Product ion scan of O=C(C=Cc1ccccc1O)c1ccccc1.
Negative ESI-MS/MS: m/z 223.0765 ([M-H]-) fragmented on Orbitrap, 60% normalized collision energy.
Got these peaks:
- s > 30 %: 93.0342, 117.0344, 193.0660, 195.0817
- m 5–30 %: 65.0392, 119.0501, 145.0294, 147.0450, 165.0708, 221.0611
- w ≤ 5 %: 41.0028, 101.0394, 205.0659, 223.0768
